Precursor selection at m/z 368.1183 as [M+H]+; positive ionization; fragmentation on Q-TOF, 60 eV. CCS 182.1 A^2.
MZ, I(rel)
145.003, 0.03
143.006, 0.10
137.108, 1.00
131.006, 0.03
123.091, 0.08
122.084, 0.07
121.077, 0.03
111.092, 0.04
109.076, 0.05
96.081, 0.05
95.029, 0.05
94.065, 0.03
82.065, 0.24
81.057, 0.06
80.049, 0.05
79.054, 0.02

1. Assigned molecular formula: C17H19ClFN3O3
2. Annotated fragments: 143.006 C7H5ClF+, 137.108 C8H13N2+, 123.091 C7H11N2+, 122.084 C7H10N2+, 109.076 C6H9N2+
3. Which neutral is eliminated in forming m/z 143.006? C10H15N3O3
4. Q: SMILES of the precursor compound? C(=O)(NC(C(=O)O)c1ccc(Cl)c(F)c1)C(C)c1c(C)nn(C)c1C
